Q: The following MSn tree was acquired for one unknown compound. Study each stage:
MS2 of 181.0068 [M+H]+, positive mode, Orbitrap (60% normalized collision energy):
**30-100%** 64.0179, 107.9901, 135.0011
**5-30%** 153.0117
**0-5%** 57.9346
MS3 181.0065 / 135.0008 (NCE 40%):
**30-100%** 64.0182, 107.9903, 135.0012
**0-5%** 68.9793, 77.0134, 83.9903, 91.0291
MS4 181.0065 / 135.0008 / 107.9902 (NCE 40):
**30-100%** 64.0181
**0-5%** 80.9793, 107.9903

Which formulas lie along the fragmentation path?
C7H5N2O2S+, minus CH2O2 gives C6H3N2S+, minus CHN gives C5H2NS+
formula: C7H4N2O2S
smiles: O=C(O)c1ncnc2sccc12
